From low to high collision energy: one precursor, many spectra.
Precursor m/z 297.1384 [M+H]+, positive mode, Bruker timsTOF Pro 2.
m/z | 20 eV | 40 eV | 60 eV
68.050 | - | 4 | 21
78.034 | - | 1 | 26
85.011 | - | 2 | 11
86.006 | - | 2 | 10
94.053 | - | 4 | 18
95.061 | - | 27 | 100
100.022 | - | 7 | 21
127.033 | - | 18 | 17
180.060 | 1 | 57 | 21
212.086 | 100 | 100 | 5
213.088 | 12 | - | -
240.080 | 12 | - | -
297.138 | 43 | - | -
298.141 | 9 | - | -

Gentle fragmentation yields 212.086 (C9H14N3OS+) as the main ion, while stronger fragmentation makes 95.061 (C5H7N2+) the main ion.
1. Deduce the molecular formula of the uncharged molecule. C13H20N4O2S
2. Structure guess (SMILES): n1c(CCOC)nsc1N1CCCC1C(=O)NC1CC1
